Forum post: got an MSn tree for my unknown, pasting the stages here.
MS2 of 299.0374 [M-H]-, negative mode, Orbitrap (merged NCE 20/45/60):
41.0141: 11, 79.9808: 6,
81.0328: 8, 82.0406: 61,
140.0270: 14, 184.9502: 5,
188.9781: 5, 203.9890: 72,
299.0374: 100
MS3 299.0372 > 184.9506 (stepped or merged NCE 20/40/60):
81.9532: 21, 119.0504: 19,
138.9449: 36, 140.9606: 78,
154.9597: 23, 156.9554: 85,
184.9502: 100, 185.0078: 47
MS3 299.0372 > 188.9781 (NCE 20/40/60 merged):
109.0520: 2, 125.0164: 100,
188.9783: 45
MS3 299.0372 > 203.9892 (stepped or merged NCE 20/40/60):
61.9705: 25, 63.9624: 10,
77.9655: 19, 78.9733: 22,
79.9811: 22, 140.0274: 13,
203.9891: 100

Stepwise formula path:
C11H12ClN4O2S- -(C4H6N4)-> C7H6ClO2S-
C11H12ClN4O2S- -(C4H5N3)-> C7H7ClNO2S-
formula: C11H13ClN4O2S
smiles: Cc1ccc(Cl)cc1S(=O)(=O)NCCc1ncn[nH]1
